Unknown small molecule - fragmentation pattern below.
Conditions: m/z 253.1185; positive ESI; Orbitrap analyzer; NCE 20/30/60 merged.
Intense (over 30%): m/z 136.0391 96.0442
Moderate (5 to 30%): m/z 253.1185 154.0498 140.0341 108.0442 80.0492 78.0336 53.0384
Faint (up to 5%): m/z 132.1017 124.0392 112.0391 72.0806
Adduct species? [M+H]+. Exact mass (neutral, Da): 252.1110. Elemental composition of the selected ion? C12H17N2O4+. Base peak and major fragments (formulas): 136.0391 C7H6NO2+, 124.0392 C6H6NO2+, 108.0442 C6H6NO+, 96.0442 C5H6NO+, 80.0492 C5H6N+, 78.0336 C5H4N+, 53.0384 C4H5+. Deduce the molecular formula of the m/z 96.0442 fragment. C5H6NO+. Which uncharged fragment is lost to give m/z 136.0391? C5H11NO2. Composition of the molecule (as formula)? C12H16N2O4. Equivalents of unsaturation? 6. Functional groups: carboxylic acid; amide; methoxy; pyridine. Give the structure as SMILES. CCCN(CC(=O)O)C(=O)c1cccnc1OC.
